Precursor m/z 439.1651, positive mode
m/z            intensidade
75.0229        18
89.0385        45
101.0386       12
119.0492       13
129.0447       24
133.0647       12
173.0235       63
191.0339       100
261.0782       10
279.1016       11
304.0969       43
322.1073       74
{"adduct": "[M+H]+", "formula": "C27H22N2O4", "smiles": "c1c(C(=O)NCC(c2ccc(OC)cc2)c2c[nH]c3ccccc23)c(=O)oc2ccccc12", "instrument": "Orbitrap ID-X, MSn scans merged into one pseudo-MS2", "collision_energy": "merged NCE 20/30/40/60"}
